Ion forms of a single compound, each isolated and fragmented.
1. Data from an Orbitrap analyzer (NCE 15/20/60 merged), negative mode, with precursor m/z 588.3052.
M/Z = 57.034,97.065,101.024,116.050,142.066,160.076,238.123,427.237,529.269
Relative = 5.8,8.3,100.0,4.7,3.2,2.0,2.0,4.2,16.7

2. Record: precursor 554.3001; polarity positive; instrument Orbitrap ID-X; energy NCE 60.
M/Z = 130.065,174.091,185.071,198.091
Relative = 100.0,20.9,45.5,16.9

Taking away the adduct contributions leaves 589.3125 from 588.3052 as [M-H]-, 589.3140 from 554.3001 as [M+H-2H2O]+.
formula: C34H43N3O6
fragments: from the [M-H]- precursor, 529.269 C32H37N2O5-; 427.237 C28H31N2O2-; 142.066 C10H8N-; 116.050 C8H6N-; 97.065 C6H9O-
smiles: CC(=O)NC1CC(=O)C23C(=O)NC(Cc4c[nH]c5ccccc45)C2C(C)=C(C)C(O)C3C=CCC(C)C=C(C)C(O)C1O
